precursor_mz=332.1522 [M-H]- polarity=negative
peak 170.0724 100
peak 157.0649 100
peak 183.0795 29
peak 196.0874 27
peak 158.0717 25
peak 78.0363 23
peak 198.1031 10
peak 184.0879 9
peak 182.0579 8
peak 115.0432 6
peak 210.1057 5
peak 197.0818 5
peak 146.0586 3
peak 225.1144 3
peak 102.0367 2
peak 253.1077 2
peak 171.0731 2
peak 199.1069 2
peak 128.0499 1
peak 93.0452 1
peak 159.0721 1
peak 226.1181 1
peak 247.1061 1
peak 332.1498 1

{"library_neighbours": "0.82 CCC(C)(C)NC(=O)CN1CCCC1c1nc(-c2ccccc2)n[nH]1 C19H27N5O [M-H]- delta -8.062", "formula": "C19H19N5O", "groups": "amide, benzene ring, pyridine, piperidine", "smiles": "C1CCC(c2nc(-c3ccccc3)n[nH]2)CN1C(=O)c1ccncc1", "instrument": "Bruker timsTOF Pro 2", "collision_energy": "60 eV", "ccs": "182.8"}
